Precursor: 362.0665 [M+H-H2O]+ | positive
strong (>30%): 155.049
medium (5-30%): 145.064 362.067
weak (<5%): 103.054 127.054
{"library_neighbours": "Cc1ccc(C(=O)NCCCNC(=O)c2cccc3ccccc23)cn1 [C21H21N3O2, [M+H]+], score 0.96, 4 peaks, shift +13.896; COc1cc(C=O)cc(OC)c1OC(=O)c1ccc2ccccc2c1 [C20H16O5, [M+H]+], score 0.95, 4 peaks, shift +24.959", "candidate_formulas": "C21H17NO2S2 (-0.7 ppm), C15H16F3NO5S (-0.9 ppm), C20H17Cl2F2N (-2.2 ppm), C10H11F6N5O4 (-4.6 ppm); 75 CHNOPSFCl formulas within 5 ppm", "formula": "C21H17NO2S2", "fragments": "155.049 C11H7O+", "smiles": "O=C(NCC(O)(c1ccsc1)c1cccs1)c1cccc2ccccc12", "instrument": "Orbitrap ID-X", "collision_energy": "stepped or merged NCE 20/30/60"}
